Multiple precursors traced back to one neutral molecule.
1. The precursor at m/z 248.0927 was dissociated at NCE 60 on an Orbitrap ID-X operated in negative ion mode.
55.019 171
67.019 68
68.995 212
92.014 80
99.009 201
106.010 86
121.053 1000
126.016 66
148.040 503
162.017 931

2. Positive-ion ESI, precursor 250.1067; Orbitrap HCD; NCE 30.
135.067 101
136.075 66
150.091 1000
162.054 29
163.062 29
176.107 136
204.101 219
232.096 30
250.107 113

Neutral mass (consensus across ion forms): 249.1000 from 248.0927 as [M-H]-, 249.0994 from 250.1067 as [M+H]+
{"formula": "C13H15NO4", "fragments": "from the [M-H]- precursor, 148.040 C8H6NO2-; 121.053 C7H7NO-; 99.009 C4H3O3-; 92.014 C5H2NO-; 55.019 C3H3O-", "name": "1-(2-methoxy-5-methylphenyl)-5-oxopyrrolidine-3-carboxylic acid", "smiles": "COc1ccc(C)cc1N1CC(C(=O)O)CC1=O"}
